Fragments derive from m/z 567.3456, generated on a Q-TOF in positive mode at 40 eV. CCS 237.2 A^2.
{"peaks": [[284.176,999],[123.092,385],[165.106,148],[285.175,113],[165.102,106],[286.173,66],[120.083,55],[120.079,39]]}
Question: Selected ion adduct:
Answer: [2M+H]+
Question: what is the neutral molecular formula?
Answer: C17H21N3O
Question: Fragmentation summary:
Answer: 284.176 C17H22N3O+; 165.102 C9H13N2O+; 123.092 C7H11N2+
Question: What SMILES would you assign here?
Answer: Cc1n[nH]c(C)c1C(C)CC(=O)N1CCc2ccccc21
